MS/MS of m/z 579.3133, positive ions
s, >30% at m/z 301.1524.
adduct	[2M+Na]+
formula	C15H22N2O3
instrument	Bruker timsTOF Pro 2
collision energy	20 eV
ccs	247.8
